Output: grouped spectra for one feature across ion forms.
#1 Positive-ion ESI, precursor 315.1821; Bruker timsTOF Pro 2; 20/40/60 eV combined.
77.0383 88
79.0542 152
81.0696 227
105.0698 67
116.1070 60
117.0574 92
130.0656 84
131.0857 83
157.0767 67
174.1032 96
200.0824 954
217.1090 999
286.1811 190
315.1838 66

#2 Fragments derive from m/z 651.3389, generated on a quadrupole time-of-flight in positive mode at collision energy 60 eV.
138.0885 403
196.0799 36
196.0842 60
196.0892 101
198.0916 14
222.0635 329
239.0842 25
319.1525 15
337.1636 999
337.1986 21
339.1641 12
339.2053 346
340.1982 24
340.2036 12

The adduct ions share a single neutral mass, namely 314.1748 from 315.1821 as [M+H]+, 314.1748 from 651.3389 as [2M+Na]+.
What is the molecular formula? C17H22N4O2
Fragment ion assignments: from the [M+H]+ precursor, 286.1811 C16H22N4O+, 217.1090 C11H13N4O+, 200.0824 C11H10N3O+, 81.0696 C6H9+, 79.0542 C6H7+
Structure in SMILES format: Cc1cn(-c2ccccc2)nc1NC(=O)NC(CCO)C1CC1
